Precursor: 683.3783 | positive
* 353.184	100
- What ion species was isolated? [2M+Na]+
- Monoisotopic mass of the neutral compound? 330.1943
- What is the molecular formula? C19H26N2O3
- Hydrogen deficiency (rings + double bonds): 8
- Instrument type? Bruker timsTOF Pro 2
- Which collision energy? 60 eV
- Collision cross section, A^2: 281.7
